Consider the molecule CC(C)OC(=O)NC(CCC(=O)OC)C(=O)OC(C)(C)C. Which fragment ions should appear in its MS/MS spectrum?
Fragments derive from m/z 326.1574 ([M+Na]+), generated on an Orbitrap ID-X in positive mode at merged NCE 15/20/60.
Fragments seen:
[96.0442]=7.1 C5H6NO+
[175.1117]=14.4
[188.0831]=11.8
[203.1067]=15.8
[231.1017]=88.3
[248.1283]=6.2
[270.0951]=100.0 C10H17NNaO6+
[326.1577]=15.2 C14H25NNaO6+
